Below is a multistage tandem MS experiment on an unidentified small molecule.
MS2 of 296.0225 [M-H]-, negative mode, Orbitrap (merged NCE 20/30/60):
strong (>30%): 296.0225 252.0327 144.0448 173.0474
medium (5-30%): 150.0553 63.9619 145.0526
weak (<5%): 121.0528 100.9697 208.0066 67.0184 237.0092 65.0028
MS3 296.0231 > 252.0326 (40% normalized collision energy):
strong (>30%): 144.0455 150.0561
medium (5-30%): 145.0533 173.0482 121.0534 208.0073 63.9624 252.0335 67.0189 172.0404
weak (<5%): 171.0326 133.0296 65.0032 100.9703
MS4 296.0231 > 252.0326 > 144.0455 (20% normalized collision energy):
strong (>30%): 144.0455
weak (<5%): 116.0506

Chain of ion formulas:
C12H10NO6S- -(CO2)-> C11H10NO4S-
Deduce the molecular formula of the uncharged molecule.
C12H11NO6S
Write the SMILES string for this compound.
COc1ccc(C(=O)O)c(NS(=O)(=O)c2ccoc2)c1
Proper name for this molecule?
2-(furan-3-sulfonamido)-4-methoxybenzoic acid
